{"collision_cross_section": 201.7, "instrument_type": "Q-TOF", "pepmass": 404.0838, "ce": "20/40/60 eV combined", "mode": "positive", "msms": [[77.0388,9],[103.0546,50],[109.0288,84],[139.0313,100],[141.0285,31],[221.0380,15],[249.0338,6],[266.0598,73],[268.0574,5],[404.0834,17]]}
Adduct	[M+H]+
Formula	C19H18ClN3O3S
Groups	amide; benzene ring; furan; thiazole; aryl chloride
Name	N-[4-({[1-(4-chlorophenyl)ethyl]carbamoyl}methyl)-1,3-thiazol-2-yl]-2-methylfuran-3-carboxamide
Smiles	c1(C)occc1C(=O)Nc1nc(CC(=O)NC(C)c2ccc(Cl)cc2)cs1
